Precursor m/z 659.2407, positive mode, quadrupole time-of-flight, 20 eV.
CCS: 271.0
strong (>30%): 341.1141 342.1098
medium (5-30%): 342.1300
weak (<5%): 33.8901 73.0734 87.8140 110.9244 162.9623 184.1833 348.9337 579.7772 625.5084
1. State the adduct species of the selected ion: [2M+Na]+
2. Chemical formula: C16H19ClN4O
3. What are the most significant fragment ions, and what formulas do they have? 341.1141 C16H19ClN4NaO+
4. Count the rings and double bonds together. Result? 9
5. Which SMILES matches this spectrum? CC1CC(N)CCN1C(=O)c1cc(-c2ccc(Cl)cc2)n[nH]1
